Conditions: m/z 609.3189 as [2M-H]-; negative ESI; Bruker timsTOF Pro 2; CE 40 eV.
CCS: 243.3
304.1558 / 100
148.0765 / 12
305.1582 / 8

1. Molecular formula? C17H23NO4
2. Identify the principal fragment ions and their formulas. 304.1558 C17H22NO4-; 148.0765 C9H10NO-
3. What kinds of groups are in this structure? carboxylic acid; amide; benzene ring
4. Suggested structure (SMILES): CCc1ccccc1C(=O)NCC(C(=O)O)C1CCOCC1
